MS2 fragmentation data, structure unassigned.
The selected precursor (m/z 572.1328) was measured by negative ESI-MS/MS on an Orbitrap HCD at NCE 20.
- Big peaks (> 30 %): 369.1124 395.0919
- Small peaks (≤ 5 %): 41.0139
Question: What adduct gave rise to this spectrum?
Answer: [M-H]-
Question: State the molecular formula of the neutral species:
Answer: C25H22F3N7O4S
Question: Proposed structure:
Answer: CN(c1ccc(NC(=O)Nc2ccc(OC(F)(F)F)cc2)cc1)c1ccnc(Nc2cccc(S(N)(=O)=O)c2)n1
